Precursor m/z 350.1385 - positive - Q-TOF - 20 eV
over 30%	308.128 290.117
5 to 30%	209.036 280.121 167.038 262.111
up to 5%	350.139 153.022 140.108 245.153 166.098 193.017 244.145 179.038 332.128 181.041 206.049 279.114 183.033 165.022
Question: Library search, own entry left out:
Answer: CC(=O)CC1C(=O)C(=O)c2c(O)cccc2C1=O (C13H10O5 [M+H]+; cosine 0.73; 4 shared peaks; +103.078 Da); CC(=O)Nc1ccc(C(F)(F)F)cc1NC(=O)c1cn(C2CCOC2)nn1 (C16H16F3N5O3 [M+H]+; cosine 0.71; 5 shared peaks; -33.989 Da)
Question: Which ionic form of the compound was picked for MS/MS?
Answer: [M+H]+
Question: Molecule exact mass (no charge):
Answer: 349.1306
Question: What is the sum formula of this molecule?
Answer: C16H20ClN5O2
Question: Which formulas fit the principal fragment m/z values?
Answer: 332.128 C16H19ClN5O+; 308.128 C14H19ClN5O+; 290.117 C14H17ClN5+; 193.017 C9H6ClN2O+; 167.038 C8H8ClN2+; 166.098 C8H12N3O+; 153.022 C7H6ClN2+
Question: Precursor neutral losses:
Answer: H2O (water) to 332.128, C2H2O (ketene) to 308.128
Question: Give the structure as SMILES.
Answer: CC(=O)Nc1ccc(Cl)cc1NC(=O)c1cn(CCC(C)C)nn1
